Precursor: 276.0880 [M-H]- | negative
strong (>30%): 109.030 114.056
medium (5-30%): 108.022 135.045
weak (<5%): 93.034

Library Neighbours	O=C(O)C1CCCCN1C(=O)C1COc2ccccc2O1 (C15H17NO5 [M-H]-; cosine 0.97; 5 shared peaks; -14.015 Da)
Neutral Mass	277.0950
Formula	C14H15NO5
Fragments	135.045 C8H7O2-, 114.056 C5H8NO2-, 109.030 C6H5O2-, 108.022 C6H4O2-, 93.034 C6H5O-
Smiles	O=C(O)C1CCCN1C(=O)C1COc2ccccc2O1
Instrument	Bruker timsTOF Pro 2
Collision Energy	40 eV
